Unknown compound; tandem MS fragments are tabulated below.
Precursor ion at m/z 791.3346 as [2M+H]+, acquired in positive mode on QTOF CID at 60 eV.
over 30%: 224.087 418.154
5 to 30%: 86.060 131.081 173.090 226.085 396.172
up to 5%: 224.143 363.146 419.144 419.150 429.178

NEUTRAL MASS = 395.1645
PRECURSOR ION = C44H45F2N6O6+
FRAGMENTS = 396.172 C22H23FN3O3+, 224.087 C15H11FN+, 131.081 C5H11N2O2+, 86.060 C4H8NO+
FORMULA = C22H22FN3O3
RDBE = 13
GROUPS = amide, benzene ring, indole, morpholine, aryl fluoride
NAME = 4-[3-(5-fluoro-2-phenyl-1H-indol-3-yl)propanoyl]morpholine-2-carboxamide
SMILES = NC(=O)C1CN(C(=O)CCc2c(-c3ccccc3)[nH]c3ccc(F)cc23)CCO1
